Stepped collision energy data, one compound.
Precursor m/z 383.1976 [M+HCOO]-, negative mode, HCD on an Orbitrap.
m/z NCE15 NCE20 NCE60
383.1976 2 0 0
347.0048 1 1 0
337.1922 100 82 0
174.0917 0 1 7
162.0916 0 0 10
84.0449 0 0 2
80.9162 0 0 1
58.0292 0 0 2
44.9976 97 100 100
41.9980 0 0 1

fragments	337.1922 C21H25N2O2-
formula	C21H26N2O2
smiles	CC(NC(=O)CCCC(=O)NC(C)c1ccccc1)c1ccccc1
